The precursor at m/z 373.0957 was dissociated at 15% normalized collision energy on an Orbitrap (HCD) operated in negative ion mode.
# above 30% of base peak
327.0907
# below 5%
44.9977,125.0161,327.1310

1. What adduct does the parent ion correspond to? [M+HCOO]-
2. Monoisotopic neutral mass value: 328.0979
3. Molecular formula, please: C18H17ClN2O2
4. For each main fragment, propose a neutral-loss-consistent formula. 327.0907 C18H16ClN2O2-
5. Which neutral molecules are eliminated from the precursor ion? CH2O2 (formic acid from the adduct) to 327.0907
6. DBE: 11
7. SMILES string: c1c(NC(=O)Cc2ccc(Cl)cc2)ccc2c1N(C(C)=O)CC2
